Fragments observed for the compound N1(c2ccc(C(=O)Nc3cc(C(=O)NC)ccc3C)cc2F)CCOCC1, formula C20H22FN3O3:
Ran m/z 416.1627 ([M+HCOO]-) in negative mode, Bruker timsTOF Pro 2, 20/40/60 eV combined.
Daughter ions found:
91.0181 2
91.0209 3
132.0444 14 C8H6NO-
132.0485 4
189.0664 5 C10H9N2O2-
189.0695 15
352.1516 2
370.1582 100 C20H21FN3O3-
CCS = 207.9
